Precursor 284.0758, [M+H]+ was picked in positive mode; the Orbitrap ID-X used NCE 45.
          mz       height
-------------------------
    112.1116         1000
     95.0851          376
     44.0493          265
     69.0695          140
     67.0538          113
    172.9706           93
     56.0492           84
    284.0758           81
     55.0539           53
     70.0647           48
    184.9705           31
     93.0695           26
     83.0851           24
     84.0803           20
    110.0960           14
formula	C12H18BrN3
smiles	n1cc(Br)ccc1NCC1CCC(C)CN1
name	5-Bromo-N-(((2S,5S)-5-methylpiperidin-2-yl)methyl)pyridin-2-amine
